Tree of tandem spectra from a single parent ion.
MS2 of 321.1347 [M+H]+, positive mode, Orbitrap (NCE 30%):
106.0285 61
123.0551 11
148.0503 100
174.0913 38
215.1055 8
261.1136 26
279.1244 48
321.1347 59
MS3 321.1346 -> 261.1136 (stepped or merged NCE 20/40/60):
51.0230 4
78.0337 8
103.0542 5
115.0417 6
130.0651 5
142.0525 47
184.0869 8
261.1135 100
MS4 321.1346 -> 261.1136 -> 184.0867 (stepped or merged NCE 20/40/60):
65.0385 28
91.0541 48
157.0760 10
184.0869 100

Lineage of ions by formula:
C18H17N4O2+ -(C2H4O2)-> C16H13N4+ -(C5H3N)-> C11H10N3+
1. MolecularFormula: C18H16N4O2
2. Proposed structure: c1cc(C)cc(N2CC(c3noc(-c4ccncc4)n3)CC2=O)c1
